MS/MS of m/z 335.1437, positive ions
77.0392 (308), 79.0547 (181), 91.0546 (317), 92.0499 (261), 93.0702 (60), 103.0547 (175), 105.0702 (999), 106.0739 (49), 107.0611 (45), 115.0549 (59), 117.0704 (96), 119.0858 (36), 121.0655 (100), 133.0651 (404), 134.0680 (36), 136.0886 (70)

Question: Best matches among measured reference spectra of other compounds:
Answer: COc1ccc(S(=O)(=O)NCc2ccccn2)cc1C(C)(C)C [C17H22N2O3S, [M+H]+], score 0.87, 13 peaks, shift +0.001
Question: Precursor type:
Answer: [M+H]+
Question: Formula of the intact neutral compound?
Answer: C17H22N2O3S
Question: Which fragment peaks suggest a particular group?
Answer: 91.0546 = benzyl/tropylium; 77.0392 = phenyl
Question: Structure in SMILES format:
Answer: COc1cc(C)c(C(C)C)cc1S(=O)(=O)NCc1ccccn1
Question: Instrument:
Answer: Bruker timsTOF Pro 2
Question: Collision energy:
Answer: 60 eV
Question: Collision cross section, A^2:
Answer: 183.0
